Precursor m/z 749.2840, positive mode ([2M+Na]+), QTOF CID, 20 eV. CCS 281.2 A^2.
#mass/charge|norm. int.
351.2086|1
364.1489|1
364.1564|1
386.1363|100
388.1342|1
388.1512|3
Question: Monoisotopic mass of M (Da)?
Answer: 363.1471
Question: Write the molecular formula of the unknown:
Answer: C22H21NO4
Question: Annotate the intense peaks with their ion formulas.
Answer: 386.1363 C22H21NNaO4+
